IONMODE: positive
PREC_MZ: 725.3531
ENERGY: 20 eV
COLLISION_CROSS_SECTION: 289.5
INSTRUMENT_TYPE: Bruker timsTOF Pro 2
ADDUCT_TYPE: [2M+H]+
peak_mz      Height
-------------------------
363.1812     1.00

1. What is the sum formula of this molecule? C21H22N4O2
